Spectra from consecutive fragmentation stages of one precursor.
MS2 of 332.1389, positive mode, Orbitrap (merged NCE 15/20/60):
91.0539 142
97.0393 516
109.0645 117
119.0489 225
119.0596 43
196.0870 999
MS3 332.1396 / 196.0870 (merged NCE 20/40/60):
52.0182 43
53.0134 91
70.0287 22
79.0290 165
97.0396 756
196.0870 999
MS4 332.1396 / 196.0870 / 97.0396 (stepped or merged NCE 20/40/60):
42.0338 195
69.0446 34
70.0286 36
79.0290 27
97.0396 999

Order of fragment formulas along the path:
C20H18N3O2+, minus C8H8O2 gives C12H10N3+
{"adduct": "[M+H]+", "formula": "C20H17N3O2", "smiles": "Cc1cccc(C(=O)N(C(=O)c2cccc(C)c2)c2ncccn2)c1"}
